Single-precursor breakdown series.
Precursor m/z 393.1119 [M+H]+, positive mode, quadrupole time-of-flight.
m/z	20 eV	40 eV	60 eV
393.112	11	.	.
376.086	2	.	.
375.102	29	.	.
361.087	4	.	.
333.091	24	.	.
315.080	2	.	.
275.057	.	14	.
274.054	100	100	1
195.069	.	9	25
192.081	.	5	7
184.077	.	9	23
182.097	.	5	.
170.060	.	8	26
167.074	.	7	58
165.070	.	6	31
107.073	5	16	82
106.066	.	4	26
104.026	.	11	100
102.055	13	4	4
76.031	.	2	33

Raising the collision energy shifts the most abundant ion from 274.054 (C14H12NO3S+) to 104.026 (C7H4O+).
What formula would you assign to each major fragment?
375.102 C18H19N2O5S+, 333.091 C16H17N2O4S+, 274.054 C14H12NO3S+, 107.073 C7H9N+, 106.066 C7H8N+, 104.026 C7H4O+, 102.055 C4H8NO2+, 76.031 C6H4+
From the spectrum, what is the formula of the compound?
C18H20N2O6S
SMILES:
COC(=O)C(CO)NC(=O)c1cccc(S(=O)(=O)Nc2cccc(C)c2)c1
